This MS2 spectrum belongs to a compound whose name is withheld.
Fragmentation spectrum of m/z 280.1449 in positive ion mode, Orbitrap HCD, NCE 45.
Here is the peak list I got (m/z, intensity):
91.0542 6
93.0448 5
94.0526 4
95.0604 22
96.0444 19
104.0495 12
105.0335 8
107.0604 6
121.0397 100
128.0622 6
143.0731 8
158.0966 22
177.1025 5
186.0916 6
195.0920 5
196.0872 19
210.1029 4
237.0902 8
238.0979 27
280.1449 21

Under [M+H]+, neutral M equals 280.1449 - 1.0073 = 279.1376 Da.
Exam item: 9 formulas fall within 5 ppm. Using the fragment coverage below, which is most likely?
C9H19ClFN7 +0.6 ppm, 37%
C17H17N3O +1.7 ppm, 100%
C14H18FN3O2 -2.4 ppm, 79%
C7H15F2N9O +3.1 ppm, 56%
With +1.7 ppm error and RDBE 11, C17H17N3O fits the fragments better than the alternatives.
Subformula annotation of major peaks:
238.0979 C14H12N3O+, loss of propene (C3H6)
237.0902 C14H11N3O+, loss of C3H7
121.0397 C6H5N2O+, loss of C11H13N
107.0604 C6H7N2+, loss of C11H11NO
95.0604 C5H7N2+, loss of C12H11NO
Putative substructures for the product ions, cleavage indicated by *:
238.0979 *c1c(-c2ccccc2)[nH]n(-c2ccccn2)c1=O
237.0902 *c1c(-c2ccccc2)[nH]n(-c2ccccn2)c1=O
121.0397 *c1[nH]n(*)c(=O)c1CCC
The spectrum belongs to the C17H17N3O compound CCCc1c(-c2ccccc2)[nH]n(-c2ccccn2)c1=O.
